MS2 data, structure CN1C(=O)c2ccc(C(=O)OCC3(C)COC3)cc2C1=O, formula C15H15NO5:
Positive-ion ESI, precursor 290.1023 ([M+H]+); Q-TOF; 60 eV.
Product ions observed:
m/z = 74.015 i = 0.11
m/z = 75.023 i = 0.56
m/z = 103.018 i = 1.00
m/z = 121.029 i = 0.02
m/z = 160.040 i = 0.03
Collision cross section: 167.0
